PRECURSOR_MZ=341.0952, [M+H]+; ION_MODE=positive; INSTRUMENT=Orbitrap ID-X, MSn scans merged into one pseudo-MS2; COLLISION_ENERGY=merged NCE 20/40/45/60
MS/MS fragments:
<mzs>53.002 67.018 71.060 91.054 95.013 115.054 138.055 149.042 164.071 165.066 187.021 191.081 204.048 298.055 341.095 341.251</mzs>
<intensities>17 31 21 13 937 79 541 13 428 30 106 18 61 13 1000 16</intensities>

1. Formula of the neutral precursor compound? C18H16N2O3S
2. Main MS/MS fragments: 164.071 C9H10NO2+, 138.055 C7H8NO2+, 95.013 C5H3O2+
3. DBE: 12
4. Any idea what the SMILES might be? O=C(c1ccco1)N1CCN(c2csc3ccccc3c2=O)CC1
